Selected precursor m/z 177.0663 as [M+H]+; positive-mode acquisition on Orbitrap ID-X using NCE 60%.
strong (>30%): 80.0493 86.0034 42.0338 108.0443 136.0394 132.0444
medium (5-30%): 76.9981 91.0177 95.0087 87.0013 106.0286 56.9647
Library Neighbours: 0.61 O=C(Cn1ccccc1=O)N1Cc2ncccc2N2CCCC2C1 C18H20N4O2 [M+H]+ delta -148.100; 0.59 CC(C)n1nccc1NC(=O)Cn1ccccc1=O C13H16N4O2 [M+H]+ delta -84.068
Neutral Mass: 176.0586
Formula: C9H8N2O2
Groups: phenol, benzene ring, pyrimidine
Smiles: Cc1nc(=O)c2cccc(O)c2[nH]1
